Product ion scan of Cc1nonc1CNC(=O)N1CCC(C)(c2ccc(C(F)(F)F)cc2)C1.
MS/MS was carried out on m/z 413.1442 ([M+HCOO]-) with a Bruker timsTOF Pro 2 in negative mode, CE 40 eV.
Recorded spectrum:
(83.025, 100) C3H3N2O-; (367.135, 13); (228.101, 2) C12H13F3N-
